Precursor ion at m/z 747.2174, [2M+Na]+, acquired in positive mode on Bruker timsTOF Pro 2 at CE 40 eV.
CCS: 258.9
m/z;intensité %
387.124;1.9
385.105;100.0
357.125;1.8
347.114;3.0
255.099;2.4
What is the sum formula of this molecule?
C17H19ClN4O3
